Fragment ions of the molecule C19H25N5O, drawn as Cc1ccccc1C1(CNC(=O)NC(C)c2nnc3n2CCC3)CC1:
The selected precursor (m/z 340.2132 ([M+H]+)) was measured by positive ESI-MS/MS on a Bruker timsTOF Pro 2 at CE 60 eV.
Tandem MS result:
82.040   94 (C3H4N3+), 91.055   35 (C7H7+), 108.056   181 (C5H6N3+), 110.072   999 (C5H8N3+), 115.055   69 (C9H7+), 117.070   54 (C9H9+), 136.088   995 (C7H10N3+), 179.093   88 (C8H11N4O+)
CCS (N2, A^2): 178.0
